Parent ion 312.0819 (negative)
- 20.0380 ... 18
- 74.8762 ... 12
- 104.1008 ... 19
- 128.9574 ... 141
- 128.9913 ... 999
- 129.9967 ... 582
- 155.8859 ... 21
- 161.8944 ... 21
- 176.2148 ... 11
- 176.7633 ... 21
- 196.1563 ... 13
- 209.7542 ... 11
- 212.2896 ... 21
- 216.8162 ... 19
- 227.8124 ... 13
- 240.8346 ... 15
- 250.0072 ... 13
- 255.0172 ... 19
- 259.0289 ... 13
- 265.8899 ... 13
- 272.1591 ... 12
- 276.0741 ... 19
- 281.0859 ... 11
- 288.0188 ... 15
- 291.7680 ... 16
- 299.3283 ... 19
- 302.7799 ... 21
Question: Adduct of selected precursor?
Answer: [M-H]-
Question: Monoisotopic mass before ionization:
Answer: 313.0881
Question: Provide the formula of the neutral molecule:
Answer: C15H17ClFNO3
Question: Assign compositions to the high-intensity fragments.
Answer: 128.9913 C6H3ClF-
Question: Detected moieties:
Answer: carboxylic acid, amide, benzene ring, piperidine, aryl fluoride, aryl chloride
Question: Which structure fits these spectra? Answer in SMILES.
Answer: O=C(O)CCC1CCCN(C(=O)c2cc(Cl)ccc2F)C1
Question: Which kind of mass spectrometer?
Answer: Bruker timsTOF Pro 2
Question: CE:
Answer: 40 eV
Question: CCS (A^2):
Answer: 178.4
